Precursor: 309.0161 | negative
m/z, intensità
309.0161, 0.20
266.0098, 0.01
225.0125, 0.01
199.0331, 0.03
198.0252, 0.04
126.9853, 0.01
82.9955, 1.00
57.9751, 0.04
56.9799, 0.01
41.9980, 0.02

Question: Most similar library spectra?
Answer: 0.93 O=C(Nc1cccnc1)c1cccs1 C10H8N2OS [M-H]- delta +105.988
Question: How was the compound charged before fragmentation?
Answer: [M-H]-
Question: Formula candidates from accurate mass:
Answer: C16H10N2OS2 (-0.3 ppm), C9H11ClF4O5 (+0.8 ppm), C11H3ClN10 (+1.0 ppm), C8H11F4O6P (+1.4 ppm), C13H11O7P (-2.8 ppm); 43 CHNOPSFCl formulas within 5 ppm
Question: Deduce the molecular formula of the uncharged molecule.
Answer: C16H10N2OS2
Question: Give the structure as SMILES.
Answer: O=C(Nc1nc2c(ccc3ccccc32)s1)c1cccs1
Question: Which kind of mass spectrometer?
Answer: Orbitrap ID-X
Question: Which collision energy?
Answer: 45% (normalized)
